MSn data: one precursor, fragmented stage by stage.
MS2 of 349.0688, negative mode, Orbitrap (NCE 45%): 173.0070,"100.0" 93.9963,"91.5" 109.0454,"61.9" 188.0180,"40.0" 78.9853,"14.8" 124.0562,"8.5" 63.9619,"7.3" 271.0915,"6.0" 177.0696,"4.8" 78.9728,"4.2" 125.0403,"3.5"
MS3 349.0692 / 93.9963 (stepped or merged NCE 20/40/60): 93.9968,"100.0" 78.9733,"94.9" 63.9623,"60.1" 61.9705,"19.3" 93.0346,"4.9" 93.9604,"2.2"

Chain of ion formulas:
C13H18FN2O4S2-, minus C12H14FNO2S gives CH4NO2S-
{"adduct": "[M-H]-", "formula": "C13H19FN2O4S2", "smiles": "Cc1ccc(S(=O)(=O)N2CCCC(NS(C)(=O)=O)C2)cc1F"}
